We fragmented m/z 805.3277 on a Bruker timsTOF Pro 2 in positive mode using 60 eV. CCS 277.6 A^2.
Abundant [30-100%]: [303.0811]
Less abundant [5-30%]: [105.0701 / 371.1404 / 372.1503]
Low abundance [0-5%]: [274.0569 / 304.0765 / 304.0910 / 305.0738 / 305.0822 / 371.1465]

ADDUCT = [2M+H]+
FORMULA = C21H26N2O4S
SMILES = N(Cc1cccc(COC)c1)C(=O)c1cccc(S(=O)(=O)NC2CCCC2)c1
